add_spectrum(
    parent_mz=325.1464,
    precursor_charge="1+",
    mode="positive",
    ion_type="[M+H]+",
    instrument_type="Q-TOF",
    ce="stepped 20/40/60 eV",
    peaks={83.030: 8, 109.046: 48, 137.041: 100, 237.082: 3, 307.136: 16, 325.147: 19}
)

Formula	C18H17FN4O
Fragments	307.136 C18H16FN4+, 137.041 C8H6FO+, 109.046 C7H6F+
Rdbe	12
Smiles	CCc1n[nH]c(-c2ccccc2NC(=O)c2ccc(C)c(F)c2)n1
